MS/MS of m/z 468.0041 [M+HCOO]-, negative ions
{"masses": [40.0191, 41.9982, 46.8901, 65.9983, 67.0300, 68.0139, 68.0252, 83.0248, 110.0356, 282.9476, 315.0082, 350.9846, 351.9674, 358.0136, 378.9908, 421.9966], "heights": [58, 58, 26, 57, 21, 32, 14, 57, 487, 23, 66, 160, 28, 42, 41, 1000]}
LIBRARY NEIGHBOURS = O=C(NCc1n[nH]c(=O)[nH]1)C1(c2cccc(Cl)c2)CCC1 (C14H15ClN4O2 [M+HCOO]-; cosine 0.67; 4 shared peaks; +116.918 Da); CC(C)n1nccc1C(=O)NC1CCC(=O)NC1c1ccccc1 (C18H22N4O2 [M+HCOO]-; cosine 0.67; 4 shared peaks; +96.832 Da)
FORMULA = C17H12Cl3N5O2
DIAGNOSTIC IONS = 41.9982 = cyanate
GROUPS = amide, ketone, benzene ring, aryl chloride
SMILES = NC(=O)c1nnn(Cc2cc(Cl)c(C(=O)c3ccc(Cl)cc3)c(Cl)c2)c1N
NAME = Carboxyamidotriazole
INSTRUMENT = Orbitrap ID-X, MSn scans merged into one pseudo-MS2
COLLISION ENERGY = merged NCE 15/20/40/60
